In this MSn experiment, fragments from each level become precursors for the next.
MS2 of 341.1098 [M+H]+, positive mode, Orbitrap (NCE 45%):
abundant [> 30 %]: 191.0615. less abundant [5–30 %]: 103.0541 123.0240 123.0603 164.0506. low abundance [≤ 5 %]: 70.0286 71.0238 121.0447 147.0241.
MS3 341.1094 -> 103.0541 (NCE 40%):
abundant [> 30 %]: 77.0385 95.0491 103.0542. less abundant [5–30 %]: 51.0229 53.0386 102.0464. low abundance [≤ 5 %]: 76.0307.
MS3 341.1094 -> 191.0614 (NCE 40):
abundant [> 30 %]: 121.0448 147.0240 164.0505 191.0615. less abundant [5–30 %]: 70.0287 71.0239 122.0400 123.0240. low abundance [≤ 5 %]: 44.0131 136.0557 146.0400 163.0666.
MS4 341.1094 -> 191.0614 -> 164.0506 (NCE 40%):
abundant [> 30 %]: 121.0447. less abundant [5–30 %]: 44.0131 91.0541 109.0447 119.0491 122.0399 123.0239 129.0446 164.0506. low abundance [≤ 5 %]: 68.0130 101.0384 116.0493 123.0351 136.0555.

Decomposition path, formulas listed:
C19H15F2N2O2+ -(C11H8F2N2O2)-> C8H7+
C19H15F2N2O2+ -(C9H7FO)-> C10H8FN2O+ -(CHN)-> C9H7FNO+
Give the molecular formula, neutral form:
C19H14F2N2O2
What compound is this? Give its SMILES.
CC(C(=O)c1ccc(F)cc1)n1cnc(-c2ccc(F)cc2)cc1=O
